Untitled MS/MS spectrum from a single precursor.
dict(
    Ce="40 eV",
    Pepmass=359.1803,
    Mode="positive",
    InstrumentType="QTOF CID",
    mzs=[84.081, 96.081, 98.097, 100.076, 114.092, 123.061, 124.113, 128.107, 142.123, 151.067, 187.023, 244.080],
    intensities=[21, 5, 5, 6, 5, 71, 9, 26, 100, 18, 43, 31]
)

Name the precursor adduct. [M+H]+. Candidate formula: C17H27FN2O3S. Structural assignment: Cc1cc(S(=O)(=O)N(C)CCN2CC(C)OC(C)C2)cc(C)c1F.
